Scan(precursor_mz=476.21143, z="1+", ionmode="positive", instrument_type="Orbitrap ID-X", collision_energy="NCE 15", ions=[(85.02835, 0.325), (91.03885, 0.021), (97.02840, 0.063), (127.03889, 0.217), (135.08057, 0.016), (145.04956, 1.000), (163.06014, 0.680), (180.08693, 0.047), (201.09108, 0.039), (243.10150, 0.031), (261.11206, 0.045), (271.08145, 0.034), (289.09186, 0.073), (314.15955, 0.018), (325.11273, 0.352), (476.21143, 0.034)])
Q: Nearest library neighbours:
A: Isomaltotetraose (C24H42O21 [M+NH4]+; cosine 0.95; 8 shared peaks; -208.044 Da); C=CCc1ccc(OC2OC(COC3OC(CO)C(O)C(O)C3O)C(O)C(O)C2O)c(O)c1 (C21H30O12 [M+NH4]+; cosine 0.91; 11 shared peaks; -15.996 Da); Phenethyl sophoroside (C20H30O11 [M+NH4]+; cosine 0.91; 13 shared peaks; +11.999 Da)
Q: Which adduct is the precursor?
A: [M+NH4]+
Q: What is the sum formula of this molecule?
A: C21H30O11
Q: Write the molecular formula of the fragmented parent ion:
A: C21H34NO11+
Q: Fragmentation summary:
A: 325.11273 C12H21O10+, 289.09186 C12H17O8+, 261.11206 C15H17O4+, 163.06014 C6H11O5+, 145.04956 C6H9O4+, 127.03889 C6H7O3+, 97.02840 C5H5O2+, 85.02835 C4H5O2+
Q: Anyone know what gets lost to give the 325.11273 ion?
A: C9H13NO
Q: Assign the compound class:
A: Carbohydrates and carbohydrate conjugates
Q: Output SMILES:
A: O(CC1OC(Oc2ccc(CC=C)cc2)C(O)C(O)C1O)C1OC(CO)C(O)C(O)C1O
